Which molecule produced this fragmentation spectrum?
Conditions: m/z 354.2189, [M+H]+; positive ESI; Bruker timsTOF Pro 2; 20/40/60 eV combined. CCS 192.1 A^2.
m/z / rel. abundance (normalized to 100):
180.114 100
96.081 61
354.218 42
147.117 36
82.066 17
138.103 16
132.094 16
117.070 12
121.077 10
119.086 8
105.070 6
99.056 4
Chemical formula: C21H27N3O2
Give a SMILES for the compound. Cc1nnc(C23CCC2CCN3C(=O)Cc2ccc(C(C)(C)C)cc2)o1
